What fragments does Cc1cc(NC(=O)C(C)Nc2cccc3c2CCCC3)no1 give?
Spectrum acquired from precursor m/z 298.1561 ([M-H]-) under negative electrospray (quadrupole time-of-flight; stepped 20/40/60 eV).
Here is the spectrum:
             Peak m/z    Relative intensity
               82.017                    58
               97.041                   391
              112.052                   229
              226.111                   179
              242.130                    73
              256.146                   492
              280.144                    48
              298.157                   999
